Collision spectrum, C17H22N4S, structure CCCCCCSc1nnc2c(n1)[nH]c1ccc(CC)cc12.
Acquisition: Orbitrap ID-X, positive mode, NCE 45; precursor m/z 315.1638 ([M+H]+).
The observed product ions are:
peak_mz   abundance
-------------------
158.071   9
172.087   3
173.095   49
231.070   100
